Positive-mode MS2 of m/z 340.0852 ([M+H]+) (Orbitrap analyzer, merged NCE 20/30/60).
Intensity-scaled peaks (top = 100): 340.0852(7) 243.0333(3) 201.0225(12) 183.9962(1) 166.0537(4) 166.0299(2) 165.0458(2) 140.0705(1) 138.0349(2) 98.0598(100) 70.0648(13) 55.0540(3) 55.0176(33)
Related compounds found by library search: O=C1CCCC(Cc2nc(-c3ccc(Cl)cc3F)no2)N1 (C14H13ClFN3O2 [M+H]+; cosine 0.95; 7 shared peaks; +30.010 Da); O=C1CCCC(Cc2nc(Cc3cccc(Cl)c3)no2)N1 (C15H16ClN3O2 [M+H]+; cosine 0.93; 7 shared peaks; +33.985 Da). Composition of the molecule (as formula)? C15H15ClFN3O3. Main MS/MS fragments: 201.0225 C8H7ClFN2O+; 98.0598 C5H8NO+; 70.0648 C4H8N+; 55.0540 C4H7+; 55.0176 C3H3O+. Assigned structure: O=C1CCCC(Cc2nc(COc3ccc(Cl)c(F)c3)no2)N1.
